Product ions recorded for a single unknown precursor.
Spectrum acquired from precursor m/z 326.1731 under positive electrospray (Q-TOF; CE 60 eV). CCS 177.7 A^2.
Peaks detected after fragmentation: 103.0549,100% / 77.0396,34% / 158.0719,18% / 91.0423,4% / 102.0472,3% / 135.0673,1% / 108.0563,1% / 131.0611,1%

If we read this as [M+H]+, the neutral should be 326.1731 - 1.0073 = 325.1658 Da.
Formula: C16H19N7O, +2.2 ppm, RDBE 11 (one of 33 candidates at 10 ppm).
Interpretation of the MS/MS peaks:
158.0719 C9H8N3+, loss of C7H12N4O
77.0396 C6H5+, loss of C10H15N7O; phenyl
Fragment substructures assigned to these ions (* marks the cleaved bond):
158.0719 *Cc1cnn(-c2ccccc2)n1
77.0396 *c1ccccc1
The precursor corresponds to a C16H19N7O species with structure c1cccc(-n2ncc(CN3CC(OC)CC3c3ncn[nH]3)n2)c1.
